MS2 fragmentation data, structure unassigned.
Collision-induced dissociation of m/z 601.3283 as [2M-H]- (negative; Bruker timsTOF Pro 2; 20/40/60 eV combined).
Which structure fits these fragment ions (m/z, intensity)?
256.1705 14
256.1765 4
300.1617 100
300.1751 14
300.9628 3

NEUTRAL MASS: 301.1678
FRAGMENTS: 300.1617 C18H22NO3-, 256.1705 C17H22NO-
FORMULA: C18H23NO3
SMILES: CC1(C)CN(C(=O)Cc2ccc(C(=O)O)cc2)C2CCCC21
